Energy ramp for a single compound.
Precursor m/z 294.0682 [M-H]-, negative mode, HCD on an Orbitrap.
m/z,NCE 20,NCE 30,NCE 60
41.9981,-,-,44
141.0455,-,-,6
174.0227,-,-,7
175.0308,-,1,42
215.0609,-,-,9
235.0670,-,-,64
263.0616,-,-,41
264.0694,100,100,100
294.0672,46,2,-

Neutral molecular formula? C16H10FN3O2
Suggested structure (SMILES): [nH]1c(-c2c(O)[nH]c3ccc(F)cc23)c(N=O)c2ccccc12
Can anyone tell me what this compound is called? 5'-fluoroindirubinoxime
